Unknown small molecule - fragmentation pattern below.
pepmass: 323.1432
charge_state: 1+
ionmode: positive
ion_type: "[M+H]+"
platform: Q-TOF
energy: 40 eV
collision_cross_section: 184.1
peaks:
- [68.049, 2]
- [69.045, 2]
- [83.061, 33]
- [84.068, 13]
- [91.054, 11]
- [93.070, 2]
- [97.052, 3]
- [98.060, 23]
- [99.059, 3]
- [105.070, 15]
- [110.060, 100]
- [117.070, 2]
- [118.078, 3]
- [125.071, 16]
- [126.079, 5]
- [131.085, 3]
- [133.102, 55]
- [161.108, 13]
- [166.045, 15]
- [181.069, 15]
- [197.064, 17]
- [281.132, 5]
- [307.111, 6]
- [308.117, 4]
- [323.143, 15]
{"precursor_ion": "C16H23N2O3S+", "formula": "C16H22N2O3S", "groups": "sulfonamide, benzene ring", "smiles": "Cc1nc(C)c(CNS(=O)(=O)c2ccc(C(C)(C)C)cc2)o1"}
